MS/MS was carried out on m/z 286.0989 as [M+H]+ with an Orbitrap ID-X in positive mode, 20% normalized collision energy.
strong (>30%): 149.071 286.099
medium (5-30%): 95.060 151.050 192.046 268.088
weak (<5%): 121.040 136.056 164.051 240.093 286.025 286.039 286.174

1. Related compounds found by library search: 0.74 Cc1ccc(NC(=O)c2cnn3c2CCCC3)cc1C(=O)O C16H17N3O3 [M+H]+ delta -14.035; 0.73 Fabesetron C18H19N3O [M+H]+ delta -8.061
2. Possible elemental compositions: C15H12FN3O2 (+0.9 ppm), C8H20N3O4PS (+1.4 ppm), C9H18Cl2FN5 (-2.5 ppm), C18H11N3O (+5.0 ppm); 16 CHNOPSFCl formulas within 5 ppm
3. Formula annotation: C15H12FN3O2
4. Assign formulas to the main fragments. 268.088 C15H11FN3O+, 149.071 C8H9N2O+, 95.060 C5H7N2+
5. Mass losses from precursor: H2O (water) to 268.088
6. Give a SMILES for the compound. O=C(Nc1cccnc1)C1CC(c2ccc(F)cc2)=NO1
